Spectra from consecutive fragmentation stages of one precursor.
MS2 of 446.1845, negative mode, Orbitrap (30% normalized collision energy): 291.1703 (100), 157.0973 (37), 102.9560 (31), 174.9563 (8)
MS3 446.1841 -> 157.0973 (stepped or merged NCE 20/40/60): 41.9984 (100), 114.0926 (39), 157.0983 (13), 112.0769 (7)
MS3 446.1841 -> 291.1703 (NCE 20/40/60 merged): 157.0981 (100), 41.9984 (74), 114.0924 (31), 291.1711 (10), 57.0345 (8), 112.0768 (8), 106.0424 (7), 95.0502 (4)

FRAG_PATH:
C23H29ClN3O4- -(C16H16ClNO2)-> C7H13N2O2-
C23H29ClN3O4- -(C7H6ClNO)-> C16H23N2O3-
- Adduct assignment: [M+Cl]-
- Provide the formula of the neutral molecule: C23H29N3O4
- Structure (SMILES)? COc1ccc(CCNC(=O)NC2CCCC(OC(=O)Nc3ccccc3)C2)cc1
